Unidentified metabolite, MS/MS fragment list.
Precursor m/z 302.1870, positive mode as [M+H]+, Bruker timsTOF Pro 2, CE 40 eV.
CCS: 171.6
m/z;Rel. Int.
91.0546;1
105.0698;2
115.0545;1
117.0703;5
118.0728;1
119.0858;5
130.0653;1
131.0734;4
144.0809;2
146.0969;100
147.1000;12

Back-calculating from [M+H]+, 302.1870 - 1.0073 yields a neutral mass of 301.1797 Da.
Taking C17H23N3O2 from the 15 candidates at 10 ppm (+2.3 ppm error, RDBE 8).
Assigned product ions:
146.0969 C10H12N+, loss of C7H12N2O2
131.0734 C9H9N+, loss of C8H15N2O2
119.0858 C9H11+, loss of C8H13N3O2
117.0703 C9H9+, loss of C8H15N3O2
Substructure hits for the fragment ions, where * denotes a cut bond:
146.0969 *CN1CCc2ccccc2C1
131.0734 *N1CCc2ccccc2C1
119.0858 *CCc1ccccc1C*
117.0703 *CCc1ccccc1C*
Record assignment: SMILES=NC(=O)C1CCN(C(=O)CN2CCc3ccccc3C2)CC1; formula=C17H23N3O2
